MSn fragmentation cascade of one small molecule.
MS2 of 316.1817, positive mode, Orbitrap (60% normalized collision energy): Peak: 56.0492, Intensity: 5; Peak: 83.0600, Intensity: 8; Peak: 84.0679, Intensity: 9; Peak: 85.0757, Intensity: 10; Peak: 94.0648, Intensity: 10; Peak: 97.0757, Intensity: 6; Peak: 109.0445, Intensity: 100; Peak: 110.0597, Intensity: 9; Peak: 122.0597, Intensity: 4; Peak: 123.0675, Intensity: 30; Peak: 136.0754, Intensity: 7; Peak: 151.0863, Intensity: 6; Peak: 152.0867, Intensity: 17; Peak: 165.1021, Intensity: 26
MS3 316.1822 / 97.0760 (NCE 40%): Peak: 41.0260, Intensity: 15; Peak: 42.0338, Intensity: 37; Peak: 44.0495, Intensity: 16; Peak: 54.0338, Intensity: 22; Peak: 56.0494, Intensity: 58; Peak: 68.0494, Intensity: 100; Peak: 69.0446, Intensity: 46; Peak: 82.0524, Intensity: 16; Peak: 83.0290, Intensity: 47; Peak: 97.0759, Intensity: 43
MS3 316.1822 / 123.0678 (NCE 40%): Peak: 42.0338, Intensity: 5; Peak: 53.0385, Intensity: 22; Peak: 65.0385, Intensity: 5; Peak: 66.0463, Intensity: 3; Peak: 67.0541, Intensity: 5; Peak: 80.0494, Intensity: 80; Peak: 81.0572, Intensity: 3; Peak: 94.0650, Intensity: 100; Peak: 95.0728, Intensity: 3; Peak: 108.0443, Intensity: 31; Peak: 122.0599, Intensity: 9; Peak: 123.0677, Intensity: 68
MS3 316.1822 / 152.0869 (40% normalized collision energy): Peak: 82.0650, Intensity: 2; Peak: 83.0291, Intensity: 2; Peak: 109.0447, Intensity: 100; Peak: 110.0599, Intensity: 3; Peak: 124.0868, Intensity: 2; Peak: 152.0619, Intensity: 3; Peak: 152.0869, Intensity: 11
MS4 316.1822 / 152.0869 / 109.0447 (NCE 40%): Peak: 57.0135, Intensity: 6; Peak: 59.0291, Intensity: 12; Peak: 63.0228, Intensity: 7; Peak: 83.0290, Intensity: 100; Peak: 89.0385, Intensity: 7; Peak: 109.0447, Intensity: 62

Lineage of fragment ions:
C18H23FN3O+, minus C13H14FNO gives C5H9N2+
C18H23FN3O+, minus C11H14FN2 gives C7H9NO+
C18H23FN3O+, minus C9H12N2O gives C9H11FN+, minus C2H5N gives C7H6F+
- Adduct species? [M+H]+
- Which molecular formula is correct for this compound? C18H22FN3O
- Structure, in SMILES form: Cn1ccc(CN2CCN(Cc3cccc(F)c3)CC2)cc1=O
